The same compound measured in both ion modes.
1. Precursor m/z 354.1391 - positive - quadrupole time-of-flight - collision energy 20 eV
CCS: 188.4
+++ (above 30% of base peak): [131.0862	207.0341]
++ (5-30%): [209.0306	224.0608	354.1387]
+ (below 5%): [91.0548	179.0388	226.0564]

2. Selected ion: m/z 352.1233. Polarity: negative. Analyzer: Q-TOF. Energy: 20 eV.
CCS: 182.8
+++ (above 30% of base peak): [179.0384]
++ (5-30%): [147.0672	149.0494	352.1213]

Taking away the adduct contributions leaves 353.1318 from 354.1391 as [M+H]+, 353.1306 from 352.1233 as [M-H]-.
{"formula": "C18H19N5OS", "fragments": "from the [M-H]- precursor, 179.0384 C7H7N4S-", "smiles": "Cn1ncc2c(SCC(=O)NC3CCCc4ccccc43)ncnc21"}
